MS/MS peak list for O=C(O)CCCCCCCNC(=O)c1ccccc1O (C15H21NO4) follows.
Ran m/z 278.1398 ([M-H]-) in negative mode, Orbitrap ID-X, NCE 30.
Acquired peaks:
- high: 260.1281 [C15H18NO3-] 278.1388 [C15H20NO4-]
- mid: 93.0342 [C6H5O-] 118.0295 [C7H4NO-] 137.0240 158.1182 [C8H16NO2-] 234.1491 [C14H20NO2-]
- low: 140.1078 [C8H14NO-] 154.0869 184.0975 [C9H14NO3-]
